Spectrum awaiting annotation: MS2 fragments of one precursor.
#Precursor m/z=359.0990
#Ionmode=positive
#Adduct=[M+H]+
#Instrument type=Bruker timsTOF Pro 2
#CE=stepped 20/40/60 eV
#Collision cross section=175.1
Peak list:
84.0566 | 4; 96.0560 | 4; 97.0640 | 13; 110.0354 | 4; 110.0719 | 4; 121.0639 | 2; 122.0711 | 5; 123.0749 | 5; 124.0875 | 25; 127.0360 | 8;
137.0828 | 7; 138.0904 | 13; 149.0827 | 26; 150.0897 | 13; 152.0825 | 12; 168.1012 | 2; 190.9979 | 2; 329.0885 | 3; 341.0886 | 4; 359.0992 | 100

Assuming [M+H]+, subtracting the adduct gives 359.0990 - 1.0073 = 358.0917 Da for the neutral.
124 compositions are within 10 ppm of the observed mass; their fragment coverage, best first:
C12H10F4N8O +1.0 ppm, 100%
C16H14N4O6 +1.1 ppm, 100%
C14H16F2N4O3S +1.7 ppm, 100%
C13H15FN4O7 -2.1 ppm, 100%
C9H11F5N8O2 -2.2 ppm, 100%
Spectrum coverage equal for C14H16F2N4O3S and C16H14N4O6. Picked C14H16F2N4O3S, +1.7 ppm, RDBE 8.
Main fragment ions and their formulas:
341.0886 C14H15F2N4O2S+, loss of water (H2O)
329.0885 C13H15F2N4O2S+, loss of formaldehyde (CH2O)
149.0827 C7H9N4+, loss of C7H8F2O3S
127.0360 C7H5F2+, loss of C7H12N4O3S
124.0875 C6H10N3+, loss of C8H7F2NO3S
122.0711 C6H8N3+, loss of C8H9F2NO3S
110.0354 C4H4N3O+, loss of C10H13F2NO2S
96.0560 C4H6N3+, loss of C10H11F2NO3S
84.0566 C3H6N3+, loss of C11H11F2NO3S
Annotated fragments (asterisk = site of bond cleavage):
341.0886 *CCC(NS(=O)(=O)c1cc(F)c(C)cc1F)C(*)c1nc(C)n[nH]1
329.0885 *CC(NS(=O)(=O)c1cc(F)c(C)cc1F)C(*)c1nc(C)n[nH]1
127.0360 *c1cc(F)c(C)cc1F
110.0354 *OC(*)c1nc(C)n[nH]1
Formula C14H16F2N4O3S - structure Fc1cc(S(=O)(=O)NC2CCOC2c2nc(C)n[nH]2)c(F)cc1C.
